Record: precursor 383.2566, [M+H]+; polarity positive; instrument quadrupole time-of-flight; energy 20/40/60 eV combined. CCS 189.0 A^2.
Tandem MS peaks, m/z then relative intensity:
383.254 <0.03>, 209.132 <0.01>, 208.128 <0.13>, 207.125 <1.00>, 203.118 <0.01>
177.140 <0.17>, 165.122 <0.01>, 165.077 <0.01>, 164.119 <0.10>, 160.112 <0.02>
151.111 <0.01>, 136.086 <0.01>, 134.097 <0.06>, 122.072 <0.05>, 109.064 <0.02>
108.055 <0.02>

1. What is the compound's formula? C21H30N6O
2. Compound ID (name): 4-methyl-2-phenyl-N-(2-{5H,6H,7H,8H,9H-[1,2,4]triazolo[4,3-a]azepin-3-yl}ethyl)piperazine-1-carboxamide
3. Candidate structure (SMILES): C1CN(C)CC(c2ccccc2)N1C(=O)NCCc1nnc2n1CCCCC2
